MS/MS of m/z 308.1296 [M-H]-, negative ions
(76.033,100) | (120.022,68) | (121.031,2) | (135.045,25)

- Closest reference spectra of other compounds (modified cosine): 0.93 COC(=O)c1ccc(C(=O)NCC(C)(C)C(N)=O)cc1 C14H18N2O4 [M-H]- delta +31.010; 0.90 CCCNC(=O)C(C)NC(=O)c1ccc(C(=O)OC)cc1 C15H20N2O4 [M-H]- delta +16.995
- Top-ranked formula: C19H19NO3
- Canonical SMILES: COC(=O)c1ccc(C(=O)NC(c2ccccc2)C2CC2)cc1
- Which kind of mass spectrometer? Bruker timsTOF Pro 2
- Energy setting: 60 eV
- CCS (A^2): 182.1
